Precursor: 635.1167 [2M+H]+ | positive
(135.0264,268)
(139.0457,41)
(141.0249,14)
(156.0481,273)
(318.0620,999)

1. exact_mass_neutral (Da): 317.0544
2. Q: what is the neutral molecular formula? C16H15NO2S2
3. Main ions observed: 318.0620 C16H16NO2S2+; 156.0481 C7H10NOS+; 139.0457 C7H9NS+; 135.0264 C8H7S+
4. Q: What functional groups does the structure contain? amide, thioether, benzene ring
5. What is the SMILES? c1ccc2c(c1)C(C(=O)Nc1ccc(S(C)=O)cc1)CS2
6. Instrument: Bruker timsTOF Pro 2
7. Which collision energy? 40 eV
8. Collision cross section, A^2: 240.8
